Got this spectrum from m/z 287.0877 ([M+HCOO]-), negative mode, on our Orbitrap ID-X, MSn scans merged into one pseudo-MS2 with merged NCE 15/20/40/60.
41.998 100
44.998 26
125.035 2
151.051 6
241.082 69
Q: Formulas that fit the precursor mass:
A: C8H16F2N2O2S (-2.3 ppm), C11H15FN2OS (+2.4 ppm), C10H14N2O5 (-3.2 ppm); 9 CHNOPSFCl formulas within 5 ppm
Q: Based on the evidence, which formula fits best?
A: C10H14N2O5
Q: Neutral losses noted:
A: CH2O2 (formic acid from the adduct) to 241.082
Q: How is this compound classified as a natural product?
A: Carbohydrates; Nucleosides; Pyrimidine nucleos(t)ides
Q: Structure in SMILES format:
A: Cc1cn(C2CC(O)C(CO)O2)c(=O)[nH]c1=O
Q: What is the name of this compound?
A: Telbivudine
Q: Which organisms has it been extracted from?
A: Streptomyces piomogenus, Homo sapiens and others
